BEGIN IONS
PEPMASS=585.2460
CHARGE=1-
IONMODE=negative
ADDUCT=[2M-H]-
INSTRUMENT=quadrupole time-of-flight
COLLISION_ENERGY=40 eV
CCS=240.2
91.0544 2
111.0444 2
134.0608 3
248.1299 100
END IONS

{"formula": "C15H19NO5", "groups": "carboxylic acid; amide; alcohol; benzene ring", "smiles": "O=C(O)Cc1ccc(C(=O)NC2(CCO)CCOC2)cc1"}
